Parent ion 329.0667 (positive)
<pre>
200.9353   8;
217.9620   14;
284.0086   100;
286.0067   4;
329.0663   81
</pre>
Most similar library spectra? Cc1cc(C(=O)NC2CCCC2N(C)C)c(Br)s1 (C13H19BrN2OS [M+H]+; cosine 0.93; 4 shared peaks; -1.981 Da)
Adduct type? [M+H]+
What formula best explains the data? C14H18BrFN2O
Parent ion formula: C14H19BrFN2O+
Losses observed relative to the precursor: C2H7N (dimethylamine or ethylamine) to 284.0086
Present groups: amide; tertiary amine; benzene ring; aryl fluoride; aryl bromide
Any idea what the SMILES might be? CN(C)C1CCCC1NC(=O)c1cc(Br)ccc1F
Instrument: Bruker timsTOF Pro 2
Energy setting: 20 eV
CCS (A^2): 167.9
